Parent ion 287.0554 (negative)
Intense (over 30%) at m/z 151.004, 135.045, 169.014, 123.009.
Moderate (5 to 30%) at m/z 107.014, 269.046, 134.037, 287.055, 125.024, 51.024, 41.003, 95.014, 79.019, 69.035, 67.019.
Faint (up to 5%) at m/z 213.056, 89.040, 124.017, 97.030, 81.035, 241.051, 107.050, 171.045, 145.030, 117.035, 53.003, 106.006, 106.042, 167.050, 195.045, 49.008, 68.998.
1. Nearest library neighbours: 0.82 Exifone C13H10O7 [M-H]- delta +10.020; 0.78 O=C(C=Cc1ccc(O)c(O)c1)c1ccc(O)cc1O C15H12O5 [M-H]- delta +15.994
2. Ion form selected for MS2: [M-H]-
3. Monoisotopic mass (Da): 288.0634
4. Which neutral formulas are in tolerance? C9H13FN6S2 (-0.1 ppm), C13H14F2O3S (-1.7 ppm), C15H12O6 (-2.5 ppm), C11H8F4N4O (-2.6 ppm); 25 CHNOPSFCl formulas within 5 ppm
5. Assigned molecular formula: C15H12O6
6. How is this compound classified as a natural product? Shikimates and Phenylpropanoids > Flavonoids > Flavanones
7. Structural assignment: c1(O)cc(C2CC(=O)c3ccc(O)c(O)c3O2)ccc1O
8. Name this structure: Isookanin
9. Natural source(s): Acacia papyrocarpa, Acacia melanoxylon, Acacia confusa
10. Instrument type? Orbitrap ID-X, MSn scans merged into one pseudo-MS2
11. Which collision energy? merged NCE 20/30/40/60
